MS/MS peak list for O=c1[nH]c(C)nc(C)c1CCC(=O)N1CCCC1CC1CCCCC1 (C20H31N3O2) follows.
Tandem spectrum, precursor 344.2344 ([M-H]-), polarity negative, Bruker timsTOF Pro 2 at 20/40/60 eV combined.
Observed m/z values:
{"ms2": [[135.0570, 9], [136.0638, 10], [149.0724, 27], [162.0438, 17], [177.0671, 59], [344.2346, 100]]}
